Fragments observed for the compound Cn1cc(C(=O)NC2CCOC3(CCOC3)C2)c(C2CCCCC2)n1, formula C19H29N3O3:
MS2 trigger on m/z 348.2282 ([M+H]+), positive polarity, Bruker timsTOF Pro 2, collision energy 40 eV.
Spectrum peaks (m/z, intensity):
191.1185 <1000>(C11H15N2O+)  173.1080 <667>(C11H13N2+)  208.1446 <212>(C11H18N3O+)  109.0398 <211>(C5H5N2O+)
348.2283 <176>(C19H30N3O3+)  165.1390 <132>(C10H17N2+)  123.0556 <110>(C6H7N2O+)  163.1236 <90>(C10H15N2+)
126.0665 <69>(C5H8N3O+)  83.0604 <65>(C4H7N2+)  133.0759 <62>(C8H9N2+)  95.0856 <51>(C7H11+)
93.0699 <48>(C7H9+)  132.0787 <47>  140.1075 <44>(C8H14NO+)  95.0604 <43>(C5H7N2+)
145.0765 <38>(C9H9N2+)  82.0289 <36>(C4H4NO+)  149.0710 <36>(C8H9N2O+)  177.1025 <32>(C10H13N2O+)
CCS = 197.8
